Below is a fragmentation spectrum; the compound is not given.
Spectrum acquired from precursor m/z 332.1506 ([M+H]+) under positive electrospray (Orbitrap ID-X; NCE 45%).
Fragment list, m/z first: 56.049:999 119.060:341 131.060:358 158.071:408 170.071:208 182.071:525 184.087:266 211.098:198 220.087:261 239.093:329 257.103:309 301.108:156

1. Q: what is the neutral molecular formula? C19H17N5O
2. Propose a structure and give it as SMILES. Cc1c(N=Cc2nc3ccccc3[nH]2)c(=O)n(-c2ccccc2)n1C
